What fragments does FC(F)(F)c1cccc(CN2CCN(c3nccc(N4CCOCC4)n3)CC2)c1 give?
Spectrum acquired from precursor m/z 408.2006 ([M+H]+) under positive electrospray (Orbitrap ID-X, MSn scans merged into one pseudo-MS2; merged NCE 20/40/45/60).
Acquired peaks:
Intense [>30%]: 408.200, 207.124
Moderate [5-30%]: 233.140, 136.087, 95.060
Faint [<5%]: 181.108, 163.098, 159.042, 122.071, 120.056, 93.045
